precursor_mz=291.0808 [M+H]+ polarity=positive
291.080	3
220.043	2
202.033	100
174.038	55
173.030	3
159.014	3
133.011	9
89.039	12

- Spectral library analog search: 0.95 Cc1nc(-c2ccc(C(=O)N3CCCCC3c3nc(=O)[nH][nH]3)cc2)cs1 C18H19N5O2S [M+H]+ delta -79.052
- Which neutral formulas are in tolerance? C11H21ClF2S2 (-2.1 ppm), C14H14N2O3S (+3.5 ppm), C12H11FN6S (-5.1 ppm), C17H10F4 (+5.7 ppm); 55 CHNOPSFCl formulas within 10 ppm
- Which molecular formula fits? C14H14N2O3S
- Determine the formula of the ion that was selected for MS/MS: C14H15N2O3S+
- Predicted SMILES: Cc1nc(-c2cccc(C(=O)NCCC(=O)O)c2)cs1
- Instrument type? Bruker timsTOF Pro 2
- Collision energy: stepped 20/40/60 eV
- Collision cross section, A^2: 170.8
